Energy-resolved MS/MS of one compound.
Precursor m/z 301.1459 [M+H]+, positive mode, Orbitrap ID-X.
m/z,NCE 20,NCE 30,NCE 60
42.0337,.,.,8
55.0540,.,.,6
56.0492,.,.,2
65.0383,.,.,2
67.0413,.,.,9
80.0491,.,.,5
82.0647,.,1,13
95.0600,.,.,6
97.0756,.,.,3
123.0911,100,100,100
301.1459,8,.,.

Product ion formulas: 123.0911 C7H11N2+
Molecular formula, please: C16H17FN4O
Compound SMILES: Cc1cc(C)n(C(C)c2nc(-c3ccc(F)c(C)c3)no2)n1
